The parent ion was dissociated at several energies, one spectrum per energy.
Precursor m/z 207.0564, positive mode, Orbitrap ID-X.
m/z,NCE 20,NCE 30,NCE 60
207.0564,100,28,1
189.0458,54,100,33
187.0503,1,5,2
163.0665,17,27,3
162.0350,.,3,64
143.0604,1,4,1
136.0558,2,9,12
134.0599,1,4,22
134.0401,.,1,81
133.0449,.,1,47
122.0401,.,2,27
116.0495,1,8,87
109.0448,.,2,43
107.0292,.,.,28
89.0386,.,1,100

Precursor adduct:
[M+H]+
Major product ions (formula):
189.0458 C10H6FN2O+, 163.0665 C9H8FN2+, 109.0448 C7H6F+
Which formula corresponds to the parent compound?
C10H7FN2O2
SMILES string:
O=C(O)c1cn[nH]c1-c1ccccc1F
Name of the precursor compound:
3-(2-FLUOROPHENYL)-1H-PYRAZOLE-4-CARBOXYLIC ACID
